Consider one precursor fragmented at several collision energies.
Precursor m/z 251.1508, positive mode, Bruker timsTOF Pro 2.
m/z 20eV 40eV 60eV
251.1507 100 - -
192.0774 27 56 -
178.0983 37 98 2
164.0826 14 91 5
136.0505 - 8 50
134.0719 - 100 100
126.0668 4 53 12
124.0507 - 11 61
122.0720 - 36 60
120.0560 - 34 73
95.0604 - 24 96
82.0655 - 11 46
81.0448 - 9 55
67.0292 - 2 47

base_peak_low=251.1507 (C12H19N4O2+); base_peak_high=134.0719 (C7H8N3+)
{"adduct": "[M+H]+", "fragments": "192.0774 C9H10N3O2+, 178.0983 C9H12N3O+, 164.0826 C8H10N3O+, 136.0505 C6H6N3O+, 134.0719 C7H8N3+, 126.0668 C5H8N3O+, 124.0507 C5H6N3O+, 122.0720 C6H8N3+", "formula": "C12H18N4O2", "smiles": "CCOc1cncc(NC2CCC(=O)N(C)C2)n1", "name": "5-[(6-ethoxypyrazin-2-yl)amino]-1-methylpiperidin-2-one"}
